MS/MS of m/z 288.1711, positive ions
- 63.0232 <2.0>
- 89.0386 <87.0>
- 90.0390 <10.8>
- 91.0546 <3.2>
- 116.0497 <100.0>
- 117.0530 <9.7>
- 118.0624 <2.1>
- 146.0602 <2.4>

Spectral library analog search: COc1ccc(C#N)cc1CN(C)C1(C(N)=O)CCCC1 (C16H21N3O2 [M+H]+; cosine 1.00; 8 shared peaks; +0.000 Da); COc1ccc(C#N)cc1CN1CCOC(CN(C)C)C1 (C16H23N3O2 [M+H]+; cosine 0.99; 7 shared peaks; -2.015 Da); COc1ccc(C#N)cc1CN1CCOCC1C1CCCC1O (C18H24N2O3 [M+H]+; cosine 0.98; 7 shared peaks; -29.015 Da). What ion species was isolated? [M+H]+. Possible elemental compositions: C16H21N3O2 (+1.6 ppm), C13H25ClF3N (+3.7 ppm), C15H26ClNO2 (-4.8 ppm); 13 CHNOPSFCl formulas within 10 ppm. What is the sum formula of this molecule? C16H21N3O2. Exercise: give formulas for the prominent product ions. 116.0497 C8H6N+, 91.0546 C7H7+, 89.0386 C7H5+. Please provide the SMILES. COc1ccc(C#N)cc1CNC1CCCCC1C(N)=O. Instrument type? Bruker timsTOF Pro 2. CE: 60 eV. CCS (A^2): 171.8.
